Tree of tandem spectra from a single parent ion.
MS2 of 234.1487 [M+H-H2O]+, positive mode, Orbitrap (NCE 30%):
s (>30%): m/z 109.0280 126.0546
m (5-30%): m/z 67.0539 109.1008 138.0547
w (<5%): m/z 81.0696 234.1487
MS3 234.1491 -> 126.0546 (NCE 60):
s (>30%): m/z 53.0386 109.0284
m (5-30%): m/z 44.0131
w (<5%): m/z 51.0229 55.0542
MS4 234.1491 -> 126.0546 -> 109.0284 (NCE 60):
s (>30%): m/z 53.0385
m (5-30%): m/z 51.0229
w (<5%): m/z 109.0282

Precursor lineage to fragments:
C14H20NO2+ -(C8H12)-> C6H8NO2+ -(H3N)-> C6H5O2+
Q: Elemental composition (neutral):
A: C14H21NO3
Q: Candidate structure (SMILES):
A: Cc1ccc(C(=O)NCC2(O)CCCCCC2)o1
